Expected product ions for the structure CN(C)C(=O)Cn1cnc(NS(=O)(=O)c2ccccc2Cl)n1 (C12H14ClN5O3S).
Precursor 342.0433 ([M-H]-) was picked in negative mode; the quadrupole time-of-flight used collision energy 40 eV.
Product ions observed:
big peaks, 30-100% at m/z 174.962 [C6H4ClO2S-]; 192.021; 221.013 [C8H5N4O2S-].
mid-size peaks, 5-30% at m/z 98.932; 111.001 [C6H4Cl-]; 214.965; 254.973 [C8H4ClN4O2S-].
small peaks, 0-5% at m/z 156.042; 156.047; 191.014; 214.971; 254.982; 255.984; 342.041 [C12H13ClN5O3S-].
